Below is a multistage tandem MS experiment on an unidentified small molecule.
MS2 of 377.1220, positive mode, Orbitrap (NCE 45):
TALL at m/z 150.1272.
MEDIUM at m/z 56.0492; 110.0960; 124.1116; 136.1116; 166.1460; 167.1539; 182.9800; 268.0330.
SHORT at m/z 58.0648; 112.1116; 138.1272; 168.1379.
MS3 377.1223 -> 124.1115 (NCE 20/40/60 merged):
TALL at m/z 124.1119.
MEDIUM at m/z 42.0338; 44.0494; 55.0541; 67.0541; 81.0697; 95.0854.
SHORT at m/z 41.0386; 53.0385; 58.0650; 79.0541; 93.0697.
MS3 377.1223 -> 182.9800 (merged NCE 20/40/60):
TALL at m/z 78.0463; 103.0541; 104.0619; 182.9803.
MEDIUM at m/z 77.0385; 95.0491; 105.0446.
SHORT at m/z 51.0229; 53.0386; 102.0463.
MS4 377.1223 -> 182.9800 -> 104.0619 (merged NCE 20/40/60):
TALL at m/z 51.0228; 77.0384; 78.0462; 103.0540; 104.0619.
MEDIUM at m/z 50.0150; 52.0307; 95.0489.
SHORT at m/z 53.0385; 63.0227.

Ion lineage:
C19H26BrN2O+ -(C11H12BrNO)-> C8H14N+
C19H26BrN2O+ -(C11H18N2O)-> C8H8Br+ -(Br)-> C8H8+
1. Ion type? [M+H]+
2. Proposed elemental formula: C19H25BrN2O
3. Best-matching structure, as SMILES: O=C(CCc1ccccc1Br)N1CC(N2CC3CCCC3C2)C1
